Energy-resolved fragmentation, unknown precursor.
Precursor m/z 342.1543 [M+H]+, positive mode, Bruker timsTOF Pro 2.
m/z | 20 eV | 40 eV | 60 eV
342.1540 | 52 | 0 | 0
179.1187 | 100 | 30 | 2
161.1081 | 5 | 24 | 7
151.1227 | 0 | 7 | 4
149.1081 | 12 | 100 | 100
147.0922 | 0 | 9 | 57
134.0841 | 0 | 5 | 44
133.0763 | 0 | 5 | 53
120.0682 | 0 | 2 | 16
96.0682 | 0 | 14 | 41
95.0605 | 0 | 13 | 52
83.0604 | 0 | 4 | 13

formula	C15H18F3N5O
name	N-[(1-methyl-1H-imidazol-2-yl)(oxan-4-yl)methyl]-4-(trifluoromethyl)pyrimidin-2-amine
smiles	Cn1ccnc1C(Nc1nccc(C(F)(F)F)n1)C1CCOCC1
